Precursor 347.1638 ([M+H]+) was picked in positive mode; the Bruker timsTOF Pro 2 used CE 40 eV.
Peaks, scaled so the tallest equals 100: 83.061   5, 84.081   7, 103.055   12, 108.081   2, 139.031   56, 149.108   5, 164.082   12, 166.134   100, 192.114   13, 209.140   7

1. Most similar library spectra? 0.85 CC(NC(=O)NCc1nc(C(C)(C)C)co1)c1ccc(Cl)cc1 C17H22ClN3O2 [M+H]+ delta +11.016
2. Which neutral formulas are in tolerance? C18H23ClN4O (+1.4 ppm), C13H28FO7P (+2.5 ppm), C10H27ClN6O3S (+3.3 ppm), C11H19F5N6O (+7.1 ppm), C14H29Cl2FN2O2 (-7.2 ppm); 64 CHNOPSFCl formulas within 10 ppm
3. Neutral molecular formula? C18H23ClN4O
4. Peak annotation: 192.114 C10H14N3O+, 166.134 C9H16N3+, 139.031 C8H8Cl+
5. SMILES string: CC(NC(=O)N1CCC(c2cncn2C)CC1)c1ccc(Cl)cc1
